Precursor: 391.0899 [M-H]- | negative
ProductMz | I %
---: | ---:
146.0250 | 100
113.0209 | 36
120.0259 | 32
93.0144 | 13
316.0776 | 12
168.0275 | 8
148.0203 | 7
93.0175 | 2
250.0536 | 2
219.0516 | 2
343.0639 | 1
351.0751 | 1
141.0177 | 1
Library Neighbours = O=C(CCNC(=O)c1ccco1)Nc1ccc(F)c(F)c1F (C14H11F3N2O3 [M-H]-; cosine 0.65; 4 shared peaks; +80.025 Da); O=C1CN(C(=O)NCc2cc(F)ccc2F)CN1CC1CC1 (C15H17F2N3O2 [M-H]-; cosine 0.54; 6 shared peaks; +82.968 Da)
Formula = C22H14F2N2O3
Fragments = 168.0275 C8H4F2NO-; 148.0203 C8H3FNO-; 146.0250 C8H4NO2-; 120.0259 C7H3FN-; 113.0209 C6H3F2-; 93.0144 C6H2F-
Rdbe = 16
Name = N-[(2,5-difluorophenyl)methyl]-3-(1,3-dioxo-2,3-dihydro-1H-isoindol-2-yl)benzamide
Smiles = c1(F)ccc(F)c(CNC(=O)c2cccc(N3C(=O)c4ccccc4C3=O)c2)c1
Instrument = Bruker timsTOF Pro 2
Collision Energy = 40 eV
Ccs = 199.1
